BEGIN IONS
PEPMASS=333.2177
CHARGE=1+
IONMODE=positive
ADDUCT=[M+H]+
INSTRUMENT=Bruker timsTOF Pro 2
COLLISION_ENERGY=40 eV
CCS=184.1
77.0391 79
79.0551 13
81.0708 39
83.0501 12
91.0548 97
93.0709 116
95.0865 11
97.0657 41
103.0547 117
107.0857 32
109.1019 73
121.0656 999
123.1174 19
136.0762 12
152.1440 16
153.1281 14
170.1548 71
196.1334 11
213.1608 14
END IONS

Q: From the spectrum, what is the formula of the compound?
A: C19H28N2O3
Q: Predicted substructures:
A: phenol; urea; benzene ring
Q: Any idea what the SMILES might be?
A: CC(NC(=O)N1CC2(CCOCC2)C1C(C)C)c1cccc(O)c1
